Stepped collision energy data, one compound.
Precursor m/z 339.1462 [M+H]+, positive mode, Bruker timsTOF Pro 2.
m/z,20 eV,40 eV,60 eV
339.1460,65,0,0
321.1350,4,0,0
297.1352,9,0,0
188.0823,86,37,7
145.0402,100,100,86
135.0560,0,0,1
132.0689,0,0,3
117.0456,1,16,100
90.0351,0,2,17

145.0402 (C8H5N2O+) dominates at low energy and 117.0456 (C7H5N2+) at high energy.
Which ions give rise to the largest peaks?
188.0823 C10H10N3O+; 145.0402 C8H5N2O+; 117.0456 C7H5N2+; 90.0351 C6H4N+
MolecularFormula:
C18H18N4O3
Deduced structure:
CC(=O)Nc1cccc(OCCNC(=O)c2ccc3[nH]cnc3c2)c1
